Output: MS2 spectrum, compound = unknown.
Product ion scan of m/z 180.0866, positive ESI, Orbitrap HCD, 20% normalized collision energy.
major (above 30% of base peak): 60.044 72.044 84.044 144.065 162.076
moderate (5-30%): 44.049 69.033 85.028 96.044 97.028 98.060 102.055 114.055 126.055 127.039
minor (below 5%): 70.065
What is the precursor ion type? [M+H]+. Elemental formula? C6H13NO5. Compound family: Organooxygen compounds. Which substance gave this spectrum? Kanosamine. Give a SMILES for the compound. NC(C(O)C=O)C(O)C(O)CO.
